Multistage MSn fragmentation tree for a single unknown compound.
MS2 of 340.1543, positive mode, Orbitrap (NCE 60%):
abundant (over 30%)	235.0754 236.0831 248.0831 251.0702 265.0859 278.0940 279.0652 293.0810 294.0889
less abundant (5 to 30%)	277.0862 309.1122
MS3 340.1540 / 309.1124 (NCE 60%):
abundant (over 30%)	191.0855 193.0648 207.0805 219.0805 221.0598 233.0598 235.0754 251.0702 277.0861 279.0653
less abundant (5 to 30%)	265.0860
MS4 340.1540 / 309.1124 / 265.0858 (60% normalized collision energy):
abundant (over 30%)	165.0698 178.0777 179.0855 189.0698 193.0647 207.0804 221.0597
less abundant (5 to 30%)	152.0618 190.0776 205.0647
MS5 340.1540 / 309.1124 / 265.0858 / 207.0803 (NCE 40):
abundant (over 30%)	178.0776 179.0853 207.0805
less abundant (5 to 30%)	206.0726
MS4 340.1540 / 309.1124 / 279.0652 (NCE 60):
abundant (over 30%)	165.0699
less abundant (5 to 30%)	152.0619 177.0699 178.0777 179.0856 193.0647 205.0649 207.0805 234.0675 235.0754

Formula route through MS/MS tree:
C20H22NO4+, minus CH5N gives C19H17O4+, minus C2H4O gives C17H13O3+, minus C2H2O2 gives C15H11O+
C20H22NO4+, minus CH5N gives C19H17O4+, minus C2H6 gives C17H11O4+
Adduct	[M+H]+
Formula	C20H21NO4
Class	Aporphines
Name	Crebanine
Smiles	COc1ccc2c(c1OC)CC1c3c(cc4c(c3-2)OCO4)CCN1C
